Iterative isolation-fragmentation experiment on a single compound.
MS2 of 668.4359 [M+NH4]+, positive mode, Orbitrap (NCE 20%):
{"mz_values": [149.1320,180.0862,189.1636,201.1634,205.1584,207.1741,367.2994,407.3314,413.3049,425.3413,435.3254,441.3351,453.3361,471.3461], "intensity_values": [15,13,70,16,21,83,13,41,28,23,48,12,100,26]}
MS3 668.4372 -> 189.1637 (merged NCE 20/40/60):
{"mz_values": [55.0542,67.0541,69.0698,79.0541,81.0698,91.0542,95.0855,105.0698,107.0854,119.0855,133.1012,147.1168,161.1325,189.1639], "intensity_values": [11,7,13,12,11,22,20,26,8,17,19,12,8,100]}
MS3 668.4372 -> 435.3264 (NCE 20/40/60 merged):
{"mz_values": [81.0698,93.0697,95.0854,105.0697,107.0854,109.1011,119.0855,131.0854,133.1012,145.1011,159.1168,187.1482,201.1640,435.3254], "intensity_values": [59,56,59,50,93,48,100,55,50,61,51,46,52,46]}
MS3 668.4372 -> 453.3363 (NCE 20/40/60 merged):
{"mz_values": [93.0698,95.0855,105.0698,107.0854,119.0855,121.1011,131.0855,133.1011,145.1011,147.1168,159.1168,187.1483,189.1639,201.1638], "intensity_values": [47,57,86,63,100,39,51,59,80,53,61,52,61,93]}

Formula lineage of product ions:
C36H62NO10+ -(C22H41NO10)-> C14H21+
C36H62NO10+ -(C6H19NO8)-> C30H43O2+
C36H62NO10+ -(C6H17NO7)-> C30H45O3+
formula: C36H58O10
smiles: CC1CCC2(C(=O)OC3OC(CO)C(O)C(O)C3O)CCC3(C)C(=CCC4C5(C)CCC(O)C(C)(CO)C5CCC43C)C2C1(C)O
name: Pedunculoside
